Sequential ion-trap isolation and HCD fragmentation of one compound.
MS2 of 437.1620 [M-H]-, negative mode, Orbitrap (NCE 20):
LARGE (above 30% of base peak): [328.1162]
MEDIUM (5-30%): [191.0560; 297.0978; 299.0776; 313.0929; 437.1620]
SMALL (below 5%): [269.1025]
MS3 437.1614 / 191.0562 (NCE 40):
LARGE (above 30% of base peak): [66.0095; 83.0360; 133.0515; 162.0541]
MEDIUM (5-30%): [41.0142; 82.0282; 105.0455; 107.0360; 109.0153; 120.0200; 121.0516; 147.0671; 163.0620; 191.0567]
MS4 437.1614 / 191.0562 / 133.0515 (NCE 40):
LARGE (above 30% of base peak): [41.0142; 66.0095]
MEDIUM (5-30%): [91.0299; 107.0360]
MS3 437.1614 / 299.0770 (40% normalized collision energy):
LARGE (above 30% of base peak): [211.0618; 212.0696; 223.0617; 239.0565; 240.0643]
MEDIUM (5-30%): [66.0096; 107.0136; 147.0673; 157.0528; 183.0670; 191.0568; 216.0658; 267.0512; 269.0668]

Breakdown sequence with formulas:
C23H22FN4O4-, minus C15H15FO2 gives C8H7N4O2-, minus C2H2O2 gives C6H5N4-
C23H22FN4O4-, minus C9H11F gives C14H11N4O4-
- Empirical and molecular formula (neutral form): C23H23FN4O4
- Structure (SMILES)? c1(OCc2ccccc2F)ccc(C2C(C(=O)OC)=C(C)Nc3ncnn32)cc1OCC
